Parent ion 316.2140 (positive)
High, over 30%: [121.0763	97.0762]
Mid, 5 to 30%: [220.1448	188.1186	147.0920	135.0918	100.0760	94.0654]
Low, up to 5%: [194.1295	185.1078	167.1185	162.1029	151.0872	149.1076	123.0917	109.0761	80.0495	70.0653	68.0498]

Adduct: [M+H]+
Candidate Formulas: C17H25N5O (+2.6 ppm), C16H30ClN3O (-3.2 ppm), C16H29NO5 (+6.8 ppm), C14H29N5OS (-8.1 ppm); 10 CHNOPSFCl formulas within 10 ppm
Formula: C17H25N5O
Rdbe: 8
Smiles: COC1CC(c2nc(C)c(C)[nH]2)N(Cc2cnc(CC)nc2)C1
Instrument: Bruker timsTOF Pro 2
Collision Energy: 40 eV
Ccs: 172.4
